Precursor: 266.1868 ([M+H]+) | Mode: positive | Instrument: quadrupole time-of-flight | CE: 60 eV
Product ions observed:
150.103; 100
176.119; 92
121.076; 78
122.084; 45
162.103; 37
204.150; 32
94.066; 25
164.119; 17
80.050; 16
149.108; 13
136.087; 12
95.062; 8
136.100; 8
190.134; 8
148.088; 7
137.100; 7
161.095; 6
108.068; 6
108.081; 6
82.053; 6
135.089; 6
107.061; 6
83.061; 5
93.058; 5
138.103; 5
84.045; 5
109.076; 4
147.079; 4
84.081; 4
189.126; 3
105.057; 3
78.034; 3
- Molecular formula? C14H23N3O2
- SMILES: CCc1nc(C)cc(N2CCCC(OCCO)C2)n1
